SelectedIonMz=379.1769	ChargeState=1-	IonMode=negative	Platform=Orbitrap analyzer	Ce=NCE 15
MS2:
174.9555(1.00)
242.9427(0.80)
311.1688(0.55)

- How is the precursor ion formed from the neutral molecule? [M+Cl]-
- Top-ranked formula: C16H24N8O
